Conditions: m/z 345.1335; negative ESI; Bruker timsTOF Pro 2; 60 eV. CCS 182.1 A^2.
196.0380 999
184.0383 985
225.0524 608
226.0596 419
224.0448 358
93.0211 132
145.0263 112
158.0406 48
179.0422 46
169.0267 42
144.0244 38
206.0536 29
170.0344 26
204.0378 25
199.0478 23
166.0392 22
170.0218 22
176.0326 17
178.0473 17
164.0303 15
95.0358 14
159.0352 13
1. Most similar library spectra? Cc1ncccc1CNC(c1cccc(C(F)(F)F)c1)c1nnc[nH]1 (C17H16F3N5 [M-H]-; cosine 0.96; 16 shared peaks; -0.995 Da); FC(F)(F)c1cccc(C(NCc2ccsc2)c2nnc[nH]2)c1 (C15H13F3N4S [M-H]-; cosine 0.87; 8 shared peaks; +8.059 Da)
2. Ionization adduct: [M-H]-
3. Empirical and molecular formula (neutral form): C18H17F3N4
4. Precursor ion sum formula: C18H16F3N4-
5. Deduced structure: FC(F)(F)c1cccc(C(NCc2ccccc2C)c2nnc[nH]2)c1
6. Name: [(2-methylphenyl)methyl][(4H-1,2,4-triazol-3-yl)[3-(trifluoromethyl)phenyl]methyl]amine
